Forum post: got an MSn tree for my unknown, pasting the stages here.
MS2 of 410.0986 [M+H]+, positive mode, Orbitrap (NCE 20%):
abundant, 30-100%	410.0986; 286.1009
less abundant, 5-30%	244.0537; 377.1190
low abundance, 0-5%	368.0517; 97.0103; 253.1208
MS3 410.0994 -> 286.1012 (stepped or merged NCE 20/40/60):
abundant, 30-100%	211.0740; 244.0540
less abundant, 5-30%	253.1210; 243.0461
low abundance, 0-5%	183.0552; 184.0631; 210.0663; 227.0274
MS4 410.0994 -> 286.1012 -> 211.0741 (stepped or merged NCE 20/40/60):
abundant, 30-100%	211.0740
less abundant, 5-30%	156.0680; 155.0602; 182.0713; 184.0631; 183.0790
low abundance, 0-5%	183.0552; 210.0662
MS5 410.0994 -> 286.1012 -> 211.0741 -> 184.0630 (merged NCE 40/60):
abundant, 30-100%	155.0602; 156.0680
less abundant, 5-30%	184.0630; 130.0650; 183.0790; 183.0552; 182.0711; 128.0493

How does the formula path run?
C21H20N3O2S2+ -(C6H4OS)-> C15H16N3OS+
{"formula": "C21H19N3O2S2", "smiles": "O=C1c2cccnc2Sc2cc(NC(=O)Cc3ccsc3)ccc2N1C(C)C"}
